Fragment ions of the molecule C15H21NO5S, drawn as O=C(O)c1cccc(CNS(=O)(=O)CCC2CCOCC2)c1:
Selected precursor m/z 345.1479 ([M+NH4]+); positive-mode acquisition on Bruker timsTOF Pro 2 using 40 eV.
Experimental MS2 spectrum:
strong (>30%): 135.0447 [C8H7O2+] 119.0496 [C8H7O+]
medium (5-30%): 147.0483 [C6H11O2S+] 77.0398 [C6H5+] 95.0850 [C7H11+] 107.0500 [C7H7O+] 175.0447 [C7H11O3S+] 257.0584 113.0964 [C7H13O+] 174.0588 [C7H12NO2S+]
CCS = 250.1
